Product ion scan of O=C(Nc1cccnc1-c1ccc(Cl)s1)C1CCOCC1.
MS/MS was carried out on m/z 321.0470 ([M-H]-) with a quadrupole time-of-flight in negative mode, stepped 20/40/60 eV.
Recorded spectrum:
141.0460 <11>; 172.0098 <21>; 173.0181 <99>; 195.0921 <3>; 227.0279 <3>; 241.0440 <7>; 285.0705 <17>; 321.0478 <100>
CCS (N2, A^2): 181.1
